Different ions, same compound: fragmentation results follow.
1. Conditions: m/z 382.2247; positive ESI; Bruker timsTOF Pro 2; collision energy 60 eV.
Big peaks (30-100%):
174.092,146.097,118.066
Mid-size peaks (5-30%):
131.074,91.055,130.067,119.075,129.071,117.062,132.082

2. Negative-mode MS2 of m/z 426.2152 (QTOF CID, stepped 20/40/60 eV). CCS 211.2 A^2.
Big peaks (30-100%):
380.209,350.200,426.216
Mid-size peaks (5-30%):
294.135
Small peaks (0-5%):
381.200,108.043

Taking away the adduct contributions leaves 381.2174 from 382.2247 as [M+H]+; 381.2170 from 426.2152 as [M+HCOO]-.
1. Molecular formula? C21H27N5O2
2. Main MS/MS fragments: from the [M+H]+ precursor, 174.092 C11H12NO+; 146.097 C10H12N+; 131.074 C9H9N+; 118.066 C8H8N+; 91.055 C7H7+
3. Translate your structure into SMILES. O=C1CCCN1c1cccc(CNc2cc(N3CCCC(CO)C3)ncn2)c1
